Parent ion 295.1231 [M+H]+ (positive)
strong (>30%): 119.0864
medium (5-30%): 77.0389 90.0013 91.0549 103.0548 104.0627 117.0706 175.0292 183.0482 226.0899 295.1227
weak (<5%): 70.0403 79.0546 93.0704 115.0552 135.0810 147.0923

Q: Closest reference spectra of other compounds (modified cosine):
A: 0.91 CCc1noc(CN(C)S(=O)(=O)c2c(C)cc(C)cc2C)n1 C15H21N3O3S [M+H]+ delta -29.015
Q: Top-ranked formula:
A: C13H18N4O2S
Q: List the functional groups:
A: sulfonamide, benzene ring
Q: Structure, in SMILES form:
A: O=S(=O)(NCCn1cncn1)c1c(C)cc(C)cc1C
Q: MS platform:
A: Bruker timsTOF Pro 2
Q: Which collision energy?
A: 20/40/60 eV combined
Q: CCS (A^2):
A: 167.6
